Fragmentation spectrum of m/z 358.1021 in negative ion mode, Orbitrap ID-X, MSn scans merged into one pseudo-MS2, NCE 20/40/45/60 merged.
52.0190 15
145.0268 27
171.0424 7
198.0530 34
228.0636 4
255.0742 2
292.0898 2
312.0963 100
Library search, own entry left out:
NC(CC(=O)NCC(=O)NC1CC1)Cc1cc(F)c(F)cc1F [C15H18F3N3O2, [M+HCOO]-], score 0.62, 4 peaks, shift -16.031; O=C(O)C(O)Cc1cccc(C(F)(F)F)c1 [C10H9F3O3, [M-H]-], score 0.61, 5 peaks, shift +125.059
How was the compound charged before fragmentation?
[M+HCOO]-
Based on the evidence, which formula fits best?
C14H14F3N3O2
Give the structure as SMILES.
O=c1n(C)c(NCc2cccc(C(F)(F)F)c2)cc(=O)n1C
